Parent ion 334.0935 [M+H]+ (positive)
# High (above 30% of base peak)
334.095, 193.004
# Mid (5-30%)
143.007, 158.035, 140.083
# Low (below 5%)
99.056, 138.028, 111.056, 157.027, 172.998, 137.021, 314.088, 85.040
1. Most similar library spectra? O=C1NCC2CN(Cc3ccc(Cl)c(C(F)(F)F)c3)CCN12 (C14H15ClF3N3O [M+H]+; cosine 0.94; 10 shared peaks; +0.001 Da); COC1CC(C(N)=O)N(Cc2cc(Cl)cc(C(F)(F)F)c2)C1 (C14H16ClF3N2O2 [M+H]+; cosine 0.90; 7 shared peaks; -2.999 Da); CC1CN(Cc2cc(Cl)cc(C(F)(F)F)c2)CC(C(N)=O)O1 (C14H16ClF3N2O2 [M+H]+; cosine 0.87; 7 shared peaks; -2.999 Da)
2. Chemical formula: C14H15ClF3N3O
3. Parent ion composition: C14H16ClF3N3O+
4. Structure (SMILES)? O=C1NCC2CN(Cc3cc(Cl)cc(C(F)(F)F)c3)CCN12
5. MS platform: Bruker timsTOF Pro 2
6. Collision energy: 20/40/60 eV combined
7. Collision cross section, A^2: 177.5
